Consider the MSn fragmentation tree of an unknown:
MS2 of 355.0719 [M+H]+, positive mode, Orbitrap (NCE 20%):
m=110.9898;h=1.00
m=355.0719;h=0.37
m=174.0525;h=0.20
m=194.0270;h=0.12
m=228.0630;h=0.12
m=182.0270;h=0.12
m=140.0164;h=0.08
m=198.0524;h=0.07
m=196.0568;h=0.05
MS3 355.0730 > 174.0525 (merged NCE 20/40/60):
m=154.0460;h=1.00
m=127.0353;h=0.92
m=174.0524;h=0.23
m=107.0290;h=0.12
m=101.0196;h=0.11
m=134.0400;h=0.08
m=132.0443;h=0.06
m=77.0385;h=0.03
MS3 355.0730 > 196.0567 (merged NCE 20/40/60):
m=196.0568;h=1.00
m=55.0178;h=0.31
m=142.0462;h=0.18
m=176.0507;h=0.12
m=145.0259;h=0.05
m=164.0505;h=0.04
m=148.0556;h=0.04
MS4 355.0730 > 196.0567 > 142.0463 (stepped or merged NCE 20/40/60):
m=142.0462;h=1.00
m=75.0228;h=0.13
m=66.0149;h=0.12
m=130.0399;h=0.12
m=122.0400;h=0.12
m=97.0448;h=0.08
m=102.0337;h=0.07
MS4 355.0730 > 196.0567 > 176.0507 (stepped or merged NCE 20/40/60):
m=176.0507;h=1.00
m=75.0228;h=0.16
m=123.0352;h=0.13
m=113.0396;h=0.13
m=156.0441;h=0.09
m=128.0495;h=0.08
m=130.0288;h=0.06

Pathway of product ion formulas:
C16H14F3N2O2S+ -(C8H7NO2S)-> C8H7F3N+
C16H14F3N2O2S+ -(C6H6FNOS)-> C10H8F2NO+ -(C3H2O)-> C7H6F2N+
C16H14F3N2O2S+ -(C6H6FNOS)-> C10H8F2NO+ -(FH)-> C10H7FNO+
Which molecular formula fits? C16H13F3N2O2S
Annotation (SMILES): O=C(Nc1ccccc1C(F)(F)F)C1CN(C(=O)c2cccs2)C1
